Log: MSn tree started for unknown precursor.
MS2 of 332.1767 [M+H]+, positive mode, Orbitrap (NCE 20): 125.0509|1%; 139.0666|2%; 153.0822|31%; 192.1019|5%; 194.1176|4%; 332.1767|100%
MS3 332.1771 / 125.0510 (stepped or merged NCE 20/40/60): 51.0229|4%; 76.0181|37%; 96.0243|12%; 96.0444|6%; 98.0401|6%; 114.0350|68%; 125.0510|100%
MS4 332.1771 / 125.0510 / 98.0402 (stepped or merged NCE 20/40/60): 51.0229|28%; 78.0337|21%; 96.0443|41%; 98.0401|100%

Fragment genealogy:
C18H23FN3O2+, minus C12H17NO2 gives C6H6FN2+, minus CHN gives C5H5FN+
Question: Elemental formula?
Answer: C18H22FN3O2
Question: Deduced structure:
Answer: C1CCN(c2cc(OC)cc(OC)c2)CCN1c1cccc(F)n1
